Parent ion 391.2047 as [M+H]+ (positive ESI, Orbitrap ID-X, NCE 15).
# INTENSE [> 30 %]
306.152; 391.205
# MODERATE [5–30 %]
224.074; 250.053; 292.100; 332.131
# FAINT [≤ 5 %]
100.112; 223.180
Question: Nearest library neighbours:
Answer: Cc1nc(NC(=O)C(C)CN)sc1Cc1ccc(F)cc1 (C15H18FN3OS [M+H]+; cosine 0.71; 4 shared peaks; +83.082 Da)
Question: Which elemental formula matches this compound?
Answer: C21H30N2O3S
Question: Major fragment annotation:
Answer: 332.131 C18H22NO3S+; 306.152 C17H24NO2S+; 292.100 C15H18NO3S+; 250.053 C12H12NO3S+; 224.074 C11H14NO2S+
Question: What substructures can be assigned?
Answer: amide; lactam; methoxy; thioether; benzene ring
Question: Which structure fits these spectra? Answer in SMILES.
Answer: O(C)c1ccccc1C1C(C(=O)NC(C)C)SCC(=O)N1C1CCCCC1
